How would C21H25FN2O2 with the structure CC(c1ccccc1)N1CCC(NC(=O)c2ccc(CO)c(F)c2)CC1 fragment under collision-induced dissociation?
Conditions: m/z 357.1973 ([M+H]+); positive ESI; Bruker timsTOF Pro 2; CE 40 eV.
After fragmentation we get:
intense (over 30%) | 105.0702
moderate (5 to 30%) | 77.0387 79.0543 84.0809 103.0544 153.0354 253.1353
faint (up to 5%) | 236.1087
CCS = 189.8
